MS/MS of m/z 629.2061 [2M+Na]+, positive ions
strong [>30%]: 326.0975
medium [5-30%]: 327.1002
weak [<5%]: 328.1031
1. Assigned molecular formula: C14H16F3NO3
2. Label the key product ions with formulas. 326.0975 C14H16F3NNaO3+
3. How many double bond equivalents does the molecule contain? 6
4. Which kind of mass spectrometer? Bruker timsTOF Pro 2
5. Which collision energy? 20/40/60 eV combined
6. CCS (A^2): 239.8
